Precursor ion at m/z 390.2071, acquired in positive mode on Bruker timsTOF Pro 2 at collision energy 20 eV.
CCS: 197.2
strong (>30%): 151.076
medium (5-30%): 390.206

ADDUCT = [M+H]+
NEUTRAL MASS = 389.1991
FORMULA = C25H27NO3
FRAGMENTS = 151.076 C9H11O2+
SMILES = COc1ccc(CN(C)C(=O)CC(c2ccccc2)c2ccccc2)cc1OC
